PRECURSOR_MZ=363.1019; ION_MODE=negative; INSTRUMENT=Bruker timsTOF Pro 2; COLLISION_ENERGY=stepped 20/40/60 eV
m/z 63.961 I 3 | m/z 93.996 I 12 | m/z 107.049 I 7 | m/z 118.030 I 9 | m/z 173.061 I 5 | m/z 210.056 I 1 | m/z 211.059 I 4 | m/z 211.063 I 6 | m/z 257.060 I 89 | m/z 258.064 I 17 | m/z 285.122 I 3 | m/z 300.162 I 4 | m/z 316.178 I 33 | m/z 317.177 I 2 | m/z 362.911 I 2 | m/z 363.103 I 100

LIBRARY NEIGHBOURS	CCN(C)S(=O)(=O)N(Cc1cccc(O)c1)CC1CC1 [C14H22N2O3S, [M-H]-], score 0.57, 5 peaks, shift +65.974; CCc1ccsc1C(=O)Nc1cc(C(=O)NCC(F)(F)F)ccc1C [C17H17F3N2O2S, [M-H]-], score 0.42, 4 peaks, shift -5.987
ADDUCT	[M-H]-
CANDIDATE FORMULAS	C17H20N2O5S (-0.3 ppm), C9H16F4N6O5 (-7.3 ppm), C11H26FN2O4PS2 (+9.9 ppm); 124 CHNOPSFCl formulas within 10 ppm
FORMULA	C17H20N2O5S
PRECURSOR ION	C17H19N2O5S-
FRAGMENTS	257.060 C10H13N2O4S-, 173.061 C11H9O2-, 118.030 C7H4NO-, 107.049 C7H7O-, 93.996 CH4NO2S-
SMILES	CNS(=O)(=O)c1cc(C(=O)N(Cc2ccccc2OC)C2CC2)co1
